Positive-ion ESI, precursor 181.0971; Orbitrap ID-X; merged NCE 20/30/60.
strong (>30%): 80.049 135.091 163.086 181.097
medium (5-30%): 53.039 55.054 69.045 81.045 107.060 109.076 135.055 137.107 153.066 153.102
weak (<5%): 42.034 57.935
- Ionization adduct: [M+H]+
- Looking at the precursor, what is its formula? C9H13N2O2+
- Give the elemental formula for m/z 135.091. C8H11N2+
- Which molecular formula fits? C9H12N2O2
- Substructures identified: carboxylic acid; pyrazole
- Annotated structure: CCn1cc(C(=O)O)c(C2CC2)n1
